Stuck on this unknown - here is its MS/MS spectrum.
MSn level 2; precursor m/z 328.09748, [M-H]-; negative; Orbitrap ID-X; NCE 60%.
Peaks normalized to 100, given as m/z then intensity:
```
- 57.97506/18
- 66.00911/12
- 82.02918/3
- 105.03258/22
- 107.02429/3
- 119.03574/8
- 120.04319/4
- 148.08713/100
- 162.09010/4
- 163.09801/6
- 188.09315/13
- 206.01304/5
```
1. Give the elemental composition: C14H15N7OS
2. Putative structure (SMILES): Cc1cc(-c2nn3c(-c4cc(CC(C)C)[nH]n4)nnc3s2)no1
